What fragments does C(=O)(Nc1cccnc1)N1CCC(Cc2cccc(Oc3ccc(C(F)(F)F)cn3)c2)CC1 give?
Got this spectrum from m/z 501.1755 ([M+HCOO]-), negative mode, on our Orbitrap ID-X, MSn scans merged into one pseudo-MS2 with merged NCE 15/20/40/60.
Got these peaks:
High (over 30%): 119.025, 162.017, 455.168
Mid (5 to 30%): 93.046, 335.136
Low (up to 5%): 41.998
